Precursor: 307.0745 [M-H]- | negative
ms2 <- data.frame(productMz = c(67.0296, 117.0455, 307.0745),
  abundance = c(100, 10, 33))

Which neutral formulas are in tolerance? C15H17FN2S2 (+0.2 ppm), C11H14F2N2O6 (-0.7 ppm), C12H18FO6P (-2.4 ppm), C12H18F2N2OS2 (-3.5 ppm), C17H13ClN4 (-3.6 ppm); 31 CHNOPSFCl formulas within 5 ppm
Formula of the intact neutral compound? C17H13ClN4
MS2 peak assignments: 117.0455 C7H5N2-, 67.0296 C3H3N2-
Ontology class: Organoheterocyclic compounds > Benzimidazoles
In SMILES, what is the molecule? Clc1cccc(C(c2ccc3nc[nH]c3c2)n2ccnc2)c1
Q: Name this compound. Liarozole
MS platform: Orbitrap ID-X, MSn scans merged into one pseudo-MS2
CE: stepped or merged NCE 20/30/40/60
